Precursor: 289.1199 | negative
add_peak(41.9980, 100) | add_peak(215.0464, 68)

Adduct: [M-H]-
Formula: C15H18N2O4
Fragments: 215.0464 C11H7N2O3-, 41.9980 CNO-
Diagnostic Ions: 41.9980 = cyanate
Rdbe: 8
Smiles: O=C(NC(CC(=O)O)c1ccc(C#N)cc1)OC(C)(C)C
Instrument: Orbitrap ID-X
Collision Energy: merged NCE 15/20/60
